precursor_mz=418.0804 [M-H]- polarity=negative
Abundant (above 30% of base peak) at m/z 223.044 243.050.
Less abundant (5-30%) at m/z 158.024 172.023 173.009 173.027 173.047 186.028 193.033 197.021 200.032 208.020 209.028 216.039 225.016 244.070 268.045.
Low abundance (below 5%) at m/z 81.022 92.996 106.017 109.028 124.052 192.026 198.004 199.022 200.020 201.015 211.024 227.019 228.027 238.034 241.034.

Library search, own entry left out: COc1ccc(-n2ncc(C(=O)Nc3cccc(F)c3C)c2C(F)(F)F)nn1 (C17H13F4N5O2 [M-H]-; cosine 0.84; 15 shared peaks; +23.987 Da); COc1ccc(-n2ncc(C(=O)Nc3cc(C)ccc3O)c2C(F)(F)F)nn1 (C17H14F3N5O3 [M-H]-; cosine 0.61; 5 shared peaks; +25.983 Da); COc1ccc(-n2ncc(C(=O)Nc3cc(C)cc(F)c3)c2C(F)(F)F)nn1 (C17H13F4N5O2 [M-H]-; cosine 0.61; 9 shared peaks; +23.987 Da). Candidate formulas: C15H16F3N5O4S (+0.4 ppm), C15H17ClF3N7S (-7.2 ppm), C18H12F3N5O4 (+8.4 ppm); 238 CHNOPSFCl formulas within 10 ppm. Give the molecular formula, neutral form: C15H16F3N5O4S. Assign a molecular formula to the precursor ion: C15H15F3N5O4S-. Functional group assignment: amide; sulfone; methoxy; pyrazole; trifluoromethyl. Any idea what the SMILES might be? c1(C(F)(F)F)c(C(=O)NC2CS(=O)(=O)C2(C)C)cnn1-c1ccc(OC)nn1. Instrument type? Bruker timsTOF Pro 2. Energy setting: 40 eV. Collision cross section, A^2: 195.4.
